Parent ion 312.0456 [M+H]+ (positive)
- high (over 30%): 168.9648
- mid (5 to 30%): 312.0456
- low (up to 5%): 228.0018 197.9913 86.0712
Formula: C11H14BrN5O
Fragments: 168.9648 C7H6Br+
Groups: alcohol, secondary amine, benzene ring, aryl bromide
Smiles: c1cc(CNCC(O)c2nnn(C)n2)ccc1Br
Instrument: Orbitrap ID-X
Collision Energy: NCE 20%
